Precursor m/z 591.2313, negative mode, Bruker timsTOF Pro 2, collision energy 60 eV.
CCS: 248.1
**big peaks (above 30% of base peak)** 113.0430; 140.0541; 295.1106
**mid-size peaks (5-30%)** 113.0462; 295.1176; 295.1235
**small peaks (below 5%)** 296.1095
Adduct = [2M-H]-
Formula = C14H20N2O3S
Name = 1-(4-tert-butyl-1,3-thiazole-5-carbonyl)piperidine-4-carboxylic acid
Smiles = CC(C)(C)c1ncsc1C(=O)N1CCC(C(=O)O)CC1
